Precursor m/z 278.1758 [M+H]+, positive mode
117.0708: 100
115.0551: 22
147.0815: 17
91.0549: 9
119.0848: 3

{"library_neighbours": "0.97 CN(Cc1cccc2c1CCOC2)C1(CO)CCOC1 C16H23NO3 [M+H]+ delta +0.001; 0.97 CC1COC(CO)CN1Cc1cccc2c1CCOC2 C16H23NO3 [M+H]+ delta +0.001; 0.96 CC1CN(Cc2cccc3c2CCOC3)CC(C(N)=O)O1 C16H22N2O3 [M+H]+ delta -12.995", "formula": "C16H23NO3", "name": "(3R,5R)-1-[(3,4-dihydro-1H-2-benzopyran-5-yl)methyl]-5-(methoxymethyl)pyrrolidin-3-ol", "smiles": "COCC1CC(O)CN1Cc1cccc2c1CCOC2", "instrument": "Bruker timsTOF Pro 2", "collision_energy": "40 eV", "ccs": "162.5"}
